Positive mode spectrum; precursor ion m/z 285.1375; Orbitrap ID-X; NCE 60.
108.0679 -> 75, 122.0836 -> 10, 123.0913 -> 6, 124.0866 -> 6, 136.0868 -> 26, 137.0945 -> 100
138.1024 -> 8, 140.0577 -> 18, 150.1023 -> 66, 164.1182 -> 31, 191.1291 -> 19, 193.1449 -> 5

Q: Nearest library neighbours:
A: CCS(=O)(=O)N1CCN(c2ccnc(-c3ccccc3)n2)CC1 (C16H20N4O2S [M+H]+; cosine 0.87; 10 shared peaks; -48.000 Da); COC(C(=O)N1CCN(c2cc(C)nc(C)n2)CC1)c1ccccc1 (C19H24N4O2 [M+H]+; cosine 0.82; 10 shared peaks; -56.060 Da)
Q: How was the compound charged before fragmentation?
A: [M+H]+
Q: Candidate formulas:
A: C7H21ClN8S (+1.3 ppm), C12H20N4O2S (-1.7 ppm), C10H14F2N8 (-2.6 ppm), C12H17F5N2 (-3.4 ppm), C13H21N2O3P (+4.4 ppm); 13 CHNOPSFCl formulas within 5 ppm
Q: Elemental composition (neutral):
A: C12H20N4O2S
Q: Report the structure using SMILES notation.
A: CCS(=O)(=O)N1CCN(c2cc(C)nc(C)n2)CC1
